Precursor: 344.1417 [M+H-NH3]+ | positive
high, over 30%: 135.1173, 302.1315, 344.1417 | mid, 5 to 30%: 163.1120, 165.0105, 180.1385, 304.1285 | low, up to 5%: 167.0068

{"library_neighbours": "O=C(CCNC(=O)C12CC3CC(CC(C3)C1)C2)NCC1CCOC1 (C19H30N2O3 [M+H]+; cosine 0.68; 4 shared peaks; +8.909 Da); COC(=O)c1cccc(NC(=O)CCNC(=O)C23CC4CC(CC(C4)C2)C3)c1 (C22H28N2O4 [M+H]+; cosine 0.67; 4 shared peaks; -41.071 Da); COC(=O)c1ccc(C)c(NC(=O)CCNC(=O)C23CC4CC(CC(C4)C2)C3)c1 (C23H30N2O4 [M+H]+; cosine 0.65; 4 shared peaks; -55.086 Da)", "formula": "C20H25ClN2O2", "fragments": "302.1315 C18H21ClNO+; 163.1120 C11H15O+; 135.1173 C10H15+", "groups": "amide, benzene ring, aryl chloride", "smiles": "NC(=O)CC(NC(=O)C12CC3CC(CC(C3)C1)C2)c1cccc(Cl)c1", "instrument": "Bruker timsTOF Pro 2", "collision_energy": "20 eV", "ccs": "184.7"}
